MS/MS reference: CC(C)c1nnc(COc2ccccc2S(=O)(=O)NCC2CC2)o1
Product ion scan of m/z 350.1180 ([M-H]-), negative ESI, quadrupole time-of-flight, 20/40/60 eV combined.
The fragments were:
108.0191 (100), 226.0531 (72), 93.0347 (41), 210.0611 (35), 264.0553 (34), 92.0260 (27), 89.0262 (26), 268.0859 (25)
